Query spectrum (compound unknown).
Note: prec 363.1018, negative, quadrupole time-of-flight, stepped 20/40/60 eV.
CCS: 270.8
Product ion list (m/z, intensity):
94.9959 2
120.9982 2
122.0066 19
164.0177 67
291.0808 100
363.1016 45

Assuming [M-H]-, what neutral mass results? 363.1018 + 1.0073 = 364.1091 Da.
Accurate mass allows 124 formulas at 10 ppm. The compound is C17H20N2O5S (-0.6 ppm, 9 rings plus double bonds).
Key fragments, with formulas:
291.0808 C14H15N2O3S-, loss of C3H4O2
164.0177 C8H6NOS-, loss of C9H13NO4
122.0066 C6H4NS-, loss of C11H15NO5
All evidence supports C17H20N2O5S with the connectivity O=C(O)CCN(C(=O)c1ccc2c(c1)NC(=O)CS2)C1CCOCC1.
